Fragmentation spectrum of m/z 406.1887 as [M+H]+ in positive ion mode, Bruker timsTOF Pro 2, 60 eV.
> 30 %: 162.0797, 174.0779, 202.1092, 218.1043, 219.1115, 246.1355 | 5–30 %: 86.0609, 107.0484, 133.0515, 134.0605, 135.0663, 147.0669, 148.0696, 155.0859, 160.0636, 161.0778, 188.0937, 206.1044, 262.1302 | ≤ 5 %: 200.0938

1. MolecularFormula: C22H23N5O3
2. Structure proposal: OC(COc1cccc2ccccc12)Cn1cnc2c(N3CCOCC3)ncnc21
3. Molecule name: 1-[6-(morpholin-4-yl)-9H-purin-9-yl]-3-(naphthalen-1-yloxy)propan-2-ol
